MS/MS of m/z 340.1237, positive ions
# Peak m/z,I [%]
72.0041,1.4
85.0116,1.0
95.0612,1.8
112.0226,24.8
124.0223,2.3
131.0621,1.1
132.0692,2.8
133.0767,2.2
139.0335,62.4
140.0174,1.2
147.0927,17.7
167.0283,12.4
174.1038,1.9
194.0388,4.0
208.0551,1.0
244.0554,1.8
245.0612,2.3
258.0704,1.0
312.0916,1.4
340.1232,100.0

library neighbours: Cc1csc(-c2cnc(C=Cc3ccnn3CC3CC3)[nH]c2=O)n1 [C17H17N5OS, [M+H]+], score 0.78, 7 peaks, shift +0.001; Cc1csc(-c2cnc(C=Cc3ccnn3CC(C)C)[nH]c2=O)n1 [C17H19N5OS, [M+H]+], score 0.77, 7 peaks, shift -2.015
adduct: [M+H]+
formula: C17H17N5OS
fragments: 194.0388 C8H8N3OS+, 147.0927 C9H11N2+
smiles: Cc1csc(-c2cnc(C=Cc3c(C4CC4)cnn3C)[nH]c2=O)n1
instrument: Bruker timsTOF Pro 2
collision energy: stepped 20/40/60 eV
ccs: 187.3
